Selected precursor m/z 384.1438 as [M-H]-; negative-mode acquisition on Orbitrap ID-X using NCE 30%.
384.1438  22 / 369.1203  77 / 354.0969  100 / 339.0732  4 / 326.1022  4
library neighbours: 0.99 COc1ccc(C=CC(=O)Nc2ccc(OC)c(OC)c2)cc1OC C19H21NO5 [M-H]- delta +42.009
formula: C21H23NO6
fragments: 369.1203 C20H19NO6-, 354.0969 C19H16NO6-, 339.0732 C18H13NO6-, 326.1022 C18H16NO5-
class: Tropones
smiles: COc1c(O)cc2c(c1OC)-c1ccc(OC)c(=O)cc1C(NC(C)=O)CC2
name: 3-Desmethylcolchicine
reported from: Colchicum autumnale, Colchicum robustum, Colchicum turcicum and 16 more
